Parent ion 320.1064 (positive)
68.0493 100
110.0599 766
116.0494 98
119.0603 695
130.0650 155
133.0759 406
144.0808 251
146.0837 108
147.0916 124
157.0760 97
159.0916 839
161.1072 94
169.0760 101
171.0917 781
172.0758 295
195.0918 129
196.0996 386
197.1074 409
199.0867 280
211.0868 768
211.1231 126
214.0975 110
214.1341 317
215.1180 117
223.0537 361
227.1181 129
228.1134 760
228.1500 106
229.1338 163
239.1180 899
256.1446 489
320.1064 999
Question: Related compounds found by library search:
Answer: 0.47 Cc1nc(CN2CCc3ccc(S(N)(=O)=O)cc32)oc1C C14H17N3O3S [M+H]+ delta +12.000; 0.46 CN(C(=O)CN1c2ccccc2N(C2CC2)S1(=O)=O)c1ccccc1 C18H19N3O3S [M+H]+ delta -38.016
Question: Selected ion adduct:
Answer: [M+H]+
Question: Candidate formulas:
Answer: C9H16F3N3O6 (0.0 ppm), C15H17N3O3S (+0.2 ppm), C8H20ClFN5O3P (+4.7 ppm), C13H22NO4PS (-5.0 ppm); 31 CHNOPSFCl formulas within 5 ppm
Question: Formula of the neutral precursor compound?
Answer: C15H17N3O3S
Question: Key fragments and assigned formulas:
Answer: 239.1180 C15H15N2O+, 171.0917 C11H11N2+, 159.0916 C10H11N2+
Question: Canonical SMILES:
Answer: Cc1noc(C)c1CN1c2ccccc2N(C2CC2)S1(=O)=O
Question: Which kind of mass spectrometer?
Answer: Orbitrap ID-X
Question: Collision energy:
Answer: NCE 20%
